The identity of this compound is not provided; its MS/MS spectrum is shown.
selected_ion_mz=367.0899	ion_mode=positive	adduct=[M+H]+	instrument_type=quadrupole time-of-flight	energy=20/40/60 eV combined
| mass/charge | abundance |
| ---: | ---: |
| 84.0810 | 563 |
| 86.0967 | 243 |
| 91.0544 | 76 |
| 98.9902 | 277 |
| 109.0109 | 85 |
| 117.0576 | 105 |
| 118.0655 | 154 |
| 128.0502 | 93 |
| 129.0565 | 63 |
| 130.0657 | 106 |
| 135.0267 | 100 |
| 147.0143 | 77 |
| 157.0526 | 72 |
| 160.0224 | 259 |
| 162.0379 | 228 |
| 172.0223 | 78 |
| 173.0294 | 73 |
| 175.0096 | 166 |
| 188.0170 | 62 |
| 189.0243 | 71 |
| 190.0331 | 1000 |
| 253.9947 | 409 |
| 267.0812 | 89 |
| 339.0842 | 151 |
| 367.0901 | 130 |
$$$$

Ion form [M+H]+; neutral M computed as 367.0899 - 1.0073 = 366.0826.
152 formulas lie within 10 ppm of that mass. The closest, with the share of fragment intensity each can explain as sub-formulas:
C17H13F3N2O4 -0.3 ppm, 84%
C13H12F2N8OS +0.9 ppm, 89%
C9H17F3N4O6S +1.5 ppm, 81%
C15H18N4O3S2 +1.6 ppm, 89%
Fragment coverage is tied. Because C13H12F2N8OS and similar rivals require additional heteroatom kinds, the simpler C15H18N4O3S2 is chosen (+1.6 ppm; RDBE 9).
Main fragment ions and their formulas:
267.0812 C12H15N2O3S+, loss of C3H4N2S
190.0331 C10H8NOS+, loss of C5H11N3O2S
172.0223 C10H6NS+, loss of C5H13N3O3S
162.0379 C9H8NS+, loss of C6H11N3O3S
160.0224 C9H6NS+, loss of C6H13N3O3S
147.0143 C8H5NS+, loss of C7H14N3O3S
86.0967 C5H12N+, loss of C10H7N3O3S2
84.0810 C5H10N+, loss of C10H9N3O3S2; tetrahydropyridinium (piperidine type)
Each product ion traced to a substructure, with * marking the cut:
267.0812 *C(=O)Nc1ccc(S(=O)(=O)N2CCCCC2)cc1
86.0967 *N1CCCCC1
84.0810 *N1CCCCC1
Everything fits Cc1nnsc1C(=O)Nc1ccc(S(=O)(=O)N2CCCCC2)cc1, a C15H18N4O3S2 molecule.
